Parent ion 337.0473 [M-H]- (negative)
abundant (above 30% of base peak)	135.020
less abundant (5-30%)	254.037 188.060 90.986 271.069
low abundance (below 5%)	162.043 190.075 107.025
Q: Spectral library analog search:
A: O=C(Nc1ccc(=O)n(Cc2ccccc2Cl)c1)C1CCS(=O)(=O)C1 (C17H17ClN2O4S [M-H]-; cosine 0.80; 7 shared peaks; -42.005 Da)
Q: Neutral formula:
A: C12H13F3N2O4S
Q: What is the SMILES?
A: O=C(Nc1ccc(OCC(F)(F)F)nc1)C1CCS(=O)(=O)C1
Q: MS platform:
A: Bruker timsTOF Pro 2
Q: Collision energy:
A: 40 eV
Q: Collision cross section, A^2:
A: 185.0
